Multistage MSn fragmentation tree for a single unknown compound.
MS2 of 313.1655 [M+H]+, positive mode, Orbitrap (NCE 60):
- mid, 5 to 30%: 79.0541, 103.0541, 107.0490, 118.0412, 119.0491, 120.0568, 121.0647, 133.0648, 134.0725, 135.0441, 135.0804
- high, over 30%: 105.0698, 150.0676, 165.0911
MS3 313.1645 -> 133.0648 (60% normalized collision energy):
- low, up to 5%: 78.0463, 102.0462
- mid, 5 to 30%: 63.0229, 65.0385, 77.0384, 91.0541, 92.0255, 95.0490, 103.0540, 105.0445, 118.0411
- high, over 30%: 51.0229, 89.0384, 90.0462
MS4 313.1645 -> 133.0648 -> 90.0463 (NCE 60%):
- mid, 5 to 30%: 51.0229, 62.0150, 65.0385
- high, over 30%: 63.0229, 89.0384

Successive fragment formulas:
C17H21N4O2+ -(C8H12N4O)-> C9H9O+ -(C2H3O)-> C7H6+
FORMULA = C17H20N4O2
SMILES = COc1ccc(CCNc2nccn3nc(C)cc23)cc1OC
